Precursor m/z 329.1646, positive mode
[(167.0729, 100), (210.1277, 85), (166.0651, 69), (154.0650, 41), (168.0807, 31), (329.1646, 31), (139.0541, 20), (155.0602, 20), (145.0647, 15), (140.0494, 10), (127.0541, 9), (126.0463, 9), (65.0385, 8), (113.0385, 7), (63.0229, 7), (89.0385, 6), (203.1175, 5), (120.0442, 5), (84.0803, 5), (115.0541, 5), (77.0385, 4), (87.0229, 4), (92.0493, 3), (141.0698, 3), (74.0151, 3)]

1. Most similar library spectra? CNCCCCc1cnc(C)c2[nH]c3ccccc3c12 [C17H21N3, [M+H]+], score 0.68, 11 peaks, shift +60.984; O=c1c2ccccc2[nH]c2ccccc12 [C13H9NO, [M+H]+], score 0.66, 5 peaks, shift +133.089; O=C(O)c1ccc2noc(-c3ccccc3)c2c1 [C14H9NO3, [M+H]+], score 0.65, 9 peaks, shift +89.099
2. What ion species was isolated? [M+H]+
3. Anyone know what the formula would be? C22H20N2O
4. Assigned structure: CCCCc1nc2ccccc2c(=O)n1-c1ccc2ccccc2c1
5. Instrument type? Orbitrap ID-X, MSn scans merged into one pseudo-MS2
6. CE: NCE 20/40/60 merged
